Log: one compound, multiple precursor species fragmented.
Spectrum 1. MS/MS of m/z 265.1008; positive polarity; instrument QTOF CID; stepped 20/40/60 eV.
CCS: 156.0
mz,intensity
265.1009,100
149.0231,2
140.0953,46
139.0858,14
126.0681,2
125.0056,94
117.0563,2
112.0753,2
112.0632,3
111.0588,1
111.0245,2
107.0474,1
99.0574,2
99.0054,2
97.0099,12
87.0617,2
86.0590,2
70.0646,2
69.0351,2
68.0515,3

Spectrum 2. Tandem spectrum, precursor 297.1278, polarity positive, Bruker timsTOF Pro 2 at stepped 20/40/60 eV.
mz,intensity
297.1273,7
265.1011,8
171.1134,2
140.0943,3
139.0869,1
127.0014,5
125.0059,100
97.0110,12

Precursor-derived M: 296.1197 from 265.1008 as [M+H-CH3OH]+, 296.1205 from 297.1278 as [M+H]+.
{"formula": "C14H20N2O3S", "fragments": "from the [M+H]+ precursor, 265.1011 C13H17N2O2S+, 125.0059 C6H5OS+, 97.0110 C5H5S+", "smiles": "COCCN1CCCN(C(=O)c2cscc2C)CC1=O"}
